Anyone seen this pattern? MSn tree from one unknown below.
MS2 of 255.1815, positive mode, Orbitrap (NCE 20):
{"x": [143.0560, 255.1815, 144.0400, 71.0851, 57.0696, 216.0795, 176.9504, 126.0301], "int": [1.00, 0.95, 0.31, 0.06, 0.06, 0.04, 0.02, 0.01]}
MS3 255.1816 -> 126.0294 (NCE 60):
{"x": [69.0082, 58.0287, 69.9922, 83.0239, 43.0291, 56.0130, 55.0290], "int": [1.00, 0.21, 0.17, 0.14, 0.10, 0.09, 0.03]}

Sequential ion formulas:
C12H23N4O2+ -(C8H19N)-> C4H4N3O2+
1. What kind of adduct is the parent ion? [M+H]+
2. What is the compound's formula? C12H22N4O2
3. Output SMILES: CCCCC(CC)CNC(=O)c1nn(C)c(=O)[nH]1
